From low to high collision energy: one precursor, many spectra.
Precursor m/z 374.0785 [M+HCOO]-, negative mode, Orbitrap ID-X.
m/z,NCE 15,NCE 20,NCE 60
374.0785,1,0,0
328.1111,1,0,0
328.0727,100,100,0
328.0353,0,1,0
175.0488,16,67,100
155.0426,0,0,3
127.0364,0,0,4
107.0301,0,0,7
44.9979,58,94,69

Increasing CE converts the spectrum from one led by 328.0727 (C14H13F3N3OS-) to one led by 175.0488 (C7H6F3N2-).
Question: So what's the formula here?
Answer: C14H14F3N3OS
Question: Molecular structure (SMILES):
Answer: O=C(NCCn1nc(C(F)(F)F)cc1C1CC1)c1ccsc1
